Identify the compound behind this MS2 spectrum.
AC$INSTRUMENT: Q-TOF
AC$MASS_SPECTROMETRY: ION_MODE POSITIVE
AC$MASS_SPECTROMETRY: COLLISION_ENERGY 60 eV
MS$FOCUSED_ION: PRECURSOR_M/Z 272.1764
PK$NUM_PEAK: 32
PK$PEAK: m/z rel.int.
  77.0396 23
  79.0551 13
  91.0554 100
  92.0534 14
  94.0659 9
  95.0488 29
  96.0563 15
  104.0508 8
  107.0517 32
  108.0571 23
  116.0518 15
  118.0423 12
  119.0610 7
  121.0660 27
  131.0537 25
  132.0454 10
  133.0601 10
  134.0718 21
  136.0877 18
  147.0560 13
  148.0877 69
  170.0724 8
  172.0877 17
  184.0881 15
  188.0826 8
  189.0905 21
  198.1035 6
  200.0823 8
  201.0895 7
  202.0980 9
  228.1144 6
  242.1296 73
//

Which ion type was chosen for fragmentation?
[M+H]+
Write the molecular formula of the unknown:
C16H21N3O
2D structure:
n1nc2n(c1Cc1ccccc1OC)CC(C)(C)CC2
Substance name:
3-[(2-methoxyphenyl)methyl]-6,6-dimethyl-5H,6H,7H,8H-[1,2,4]triazolo[4,3-a]pyridine
